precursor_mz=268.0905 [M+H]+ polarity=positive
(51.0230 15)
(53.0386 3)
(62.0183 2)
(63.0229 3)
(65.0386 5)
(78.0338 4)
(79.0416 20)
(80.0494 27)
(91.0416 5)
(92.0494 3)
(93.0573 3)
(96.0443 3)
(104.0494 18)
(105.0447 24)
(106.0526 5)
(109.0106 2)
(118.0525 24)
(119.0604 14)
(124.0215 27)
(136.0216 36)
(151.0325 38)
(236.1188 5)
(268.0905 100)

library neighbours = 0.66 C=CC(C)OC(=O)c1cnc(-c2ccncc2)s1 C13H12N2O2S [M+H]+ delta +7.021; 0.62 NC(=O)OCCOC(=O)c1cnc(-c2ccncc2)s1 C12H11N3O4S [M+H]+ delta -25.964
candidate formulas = C15H13N3S (+0.8 ppm), C14H15ClFNO (+2.3 ppm), C7H17N5O2S2 (+3.2 ppm), C6H13F4N3O4 (-3.7 ppm), C12H11F2N3O2 (+4.8 ppm); 11 CHNOPSFCl formulas within 5 ppm
formula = C15H13N3S
fragments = 104.0494 C7H6N+; 92.0494 C6H6N+; 91.0416 C6H5N+; 80.0494 C5H6N+; 79.0416 C5H5N+; 78.0338 C5H4N+; 63.0229 C5H3+
class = Benzenoids > Benzene and substituted derivatives > Aniline and substituted anilines
smiles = c1(-c2csc(Nc3cccc(C)c3)n2)ccncc1
instrument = Orbitrap ID-X, MSn scans merged into one pseudo-MS2
collision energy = merged NCE 20/40/60
